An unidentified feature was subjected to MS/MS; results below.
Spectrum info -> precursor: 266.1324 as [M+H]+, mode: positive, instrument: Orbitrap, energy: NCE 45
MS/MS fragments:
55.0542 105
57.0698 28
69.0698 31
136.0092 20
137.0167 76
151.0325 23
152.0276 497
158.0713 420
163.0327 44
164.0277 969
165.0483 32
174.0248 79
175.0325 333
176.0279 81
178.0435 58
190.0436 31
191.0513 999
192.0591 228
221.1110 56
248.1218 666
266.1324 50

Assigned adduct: [M+H]+. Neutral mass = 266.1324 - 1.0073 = 265.1251 Da.
Entry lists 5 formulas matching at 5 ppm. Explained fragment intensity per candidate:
C13H19N3OS +0.9 ppm, 100%
C12H21ClFNO2 +2.4 ppm, 79%
C11H21FNO3P +3.1 ppm, 50%
C8H14F3N7 -4.4 ppm, 12%
Given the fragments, C13H19N3OS is the most plausible formula (+0.9 ppm; RDBE 6).
Identify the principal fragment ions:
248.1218 C13H18N3S+, loss of water (H2O)
191.0513 C9H9N3S+, loss of C4H11O
175.0325 C9H7N2S+, loss of C4H13NO
164.0277 C7H6N3S+, loss of C6H14O
152.0276 C6H6N3S+, loss of C7H14O
We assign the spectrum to 4,4-dimethyl-1-({thieno[3,2-d]pyrimidin-4-yl}amino)pentan-2-ol, formula C13H19N3OS, SMILES c1(NCC(O)CC(C)(C)C)ncnc2ccsc12.
